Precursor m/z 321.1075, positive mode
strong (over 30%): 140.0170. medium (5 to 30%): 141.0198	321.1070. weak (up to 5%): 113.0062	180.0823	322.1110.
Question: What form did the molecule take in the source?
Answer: [M+H]+
Question: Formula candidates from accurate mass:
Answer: C9H17N6O5P (+1.3 ppm), C16H17FN2O2S (+2.3 ppm), C13H16ClF3N4 (-4.2 ppm), C10H17ClF4N4O (-7.7 ppm); 71 CHNOPSFCl formulas within 10 ppm
Question: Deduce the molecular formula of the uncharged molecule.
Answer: C16H17FN2O2S
Question: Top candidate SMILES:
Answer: NC(=O)c1csc(CN2CCC(Oc3ccc(F)cc3)C2)c1
Question: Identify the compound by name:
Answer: 5-{[3-(4-fluorophenoxy)pyrrolidin-1-yl]methyl}thiophene-3-carboxamide
Question: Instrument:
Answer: Bruker timsTOF Pro 2
Question: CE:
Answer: 20 eV
Question: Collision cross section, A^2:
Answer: 176.9
